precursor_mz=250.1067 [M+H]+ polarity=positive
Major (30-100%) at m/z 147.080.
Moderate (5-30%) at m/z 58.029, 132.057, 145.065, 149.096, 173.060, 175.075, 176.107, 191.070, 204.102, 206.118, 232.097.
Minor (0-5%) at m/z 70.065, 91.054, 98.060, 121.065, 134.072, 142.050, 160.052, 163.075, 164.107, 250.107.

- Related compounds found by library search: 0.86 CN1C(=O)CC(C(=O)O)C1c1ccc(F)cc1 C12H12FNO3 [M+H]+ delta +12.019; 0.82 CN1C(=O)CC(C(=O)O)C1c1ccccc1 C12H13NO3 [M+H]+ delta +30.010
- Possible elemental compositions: C7H16N5O3P (+1.4 ppm), C11H17F2NOS (-1.9 ppm), C14H16FNS (+2.7 ppm), C13H15NO4 (-2.7 ppm); 6 CHNOPSFCl formulas within 5 ppm
- Molecular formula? C13H15NO4
- Observed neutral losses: CO2 (carbon dioxide) to 206.118
- Structure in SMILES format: COc1ccc(C2C(C(=O)O)CC(=O)N2C)cc1
- Which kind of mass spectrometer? Orbitrap ID-X
- Which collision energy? NCE 30%
